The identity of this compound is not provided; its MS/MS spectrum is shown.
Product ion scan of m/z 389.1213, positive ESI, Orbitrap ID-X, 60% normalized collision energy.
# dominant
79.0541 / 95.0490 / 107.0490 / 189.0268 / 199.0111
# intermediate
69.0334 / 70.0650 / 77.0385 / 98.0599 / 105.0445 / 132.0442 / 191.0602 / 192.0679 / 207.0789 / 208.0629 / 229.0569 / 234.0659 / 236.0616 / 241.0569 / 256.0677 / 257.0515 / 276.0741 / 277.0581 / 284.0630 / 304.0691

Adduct [M+H]+ -> M = 389.1213 - 1.0073 = 388.1140 Da
Within 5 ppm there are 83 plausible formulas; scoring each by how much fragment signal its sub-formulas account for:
C17H20N6OS2 +0.1 ppm, 98%
C13H17FN6O7 -0.6 ppm, 99%
C19H15F3N4O2 -1.8 ppm, 100%
C12H12F4N10O +2.2 ppm, 97%
C16H16N6O6 +2.3 ppm, 100%
Product-ion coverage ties C19H15F3N4O2 with C16H16N6O6; formula assigned as C19H15F3N4O2 (-1.8 ppm, RDBE 13).
Sub-formulas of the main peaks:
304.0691 C15H9F3N3O+, loss of C4H7NO
256.0677 C14H8F2N3+, loss of C5H8FNO2
234.0659 C14H8N3O+, loss of C5H8F3NO
199.0111 C8H2F3N2O+, loss of C11H14N2O
189.0268 C7H4F3N2O+, loss of C12H12N2O
132.0442 C8H6NO+, loss of C11H10F3N3O
98.0599 C5H8NO+, loss of C14H8F3N3O
79.0541 C6H7+, loss of C13H9F3N4O2
70.0650 C4H8N+, loss of C15H8F3N3O2; pyrrolinium (proline/pyrrolidine immonium)
Bond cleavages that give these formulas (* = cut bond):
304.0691 *Cc1cccc(NC(=O)c2cnc(C(F)(F)F)c(C#N)c2)c1
234.0659 *Cc1cccc(NC(=O)c2cnc(*)c(C#N)c2)c1
199.0111 *C(=O)c1cnc(C(F)(F)F)c(C#N)c1
189.0268 *NC(=O)c1cnc(C(F)(F)F)c(*)c1
Best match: N#Cc1cc(C(=O)Nc2cccc(CN3CCCC3=O)c2)cnc1C(F)(F)F [C19H15F3N4O2]
